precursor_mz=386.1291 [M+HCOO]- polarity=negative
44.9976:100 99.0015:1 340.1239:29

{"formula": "C17H19N5OS", "neutral_losses": "CH2O2 (formic acid from the adduct) to 340.1239", "groups": "amide, benzene ring, indole", "smiles": "Cc1nnc(N2CC(NC(=O)Cc3cn(C)c4ccccc34)C2)s1", "instrument": "Orbitrap ID-X", "collision_energy": "NCE 20"}
